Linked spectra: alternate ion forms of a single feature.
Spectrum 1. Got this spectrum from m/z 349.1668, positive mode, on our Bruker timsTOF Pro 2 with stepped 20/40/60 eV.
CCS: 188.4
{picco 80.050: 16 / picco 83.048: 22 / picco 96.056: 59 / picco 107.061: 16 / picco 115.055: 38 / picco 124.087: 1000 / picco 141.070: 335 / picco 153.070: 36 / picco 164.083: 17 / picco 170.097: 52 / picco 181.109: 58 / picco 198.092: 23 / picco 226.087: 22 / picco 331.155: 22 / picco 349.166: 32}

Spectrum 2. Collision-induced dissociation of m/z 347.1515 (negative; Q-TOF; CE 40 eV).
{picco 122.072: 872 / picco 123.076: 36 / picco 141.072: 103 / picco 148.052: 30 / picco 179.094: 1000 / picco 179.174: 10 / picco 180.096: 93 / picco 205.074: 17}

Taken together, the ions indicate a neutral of 348.1595 from 349.1668 as [M+H]+; 348.1588 from 347.1515 as [M-H]-.
formula: C20H20N4O2
fragments: from the [M+H]+ precursor, 181.109 C8H13N4O+; 170.097 C12H12N+; 141.070 C11H9+; 124.087 C6H10N3+; 96.056 C4H6N3+
smiles: O=C(Cc1cccc2ccccc12)NCC(=O)Nc1cc(C2CC2)n[nH]1
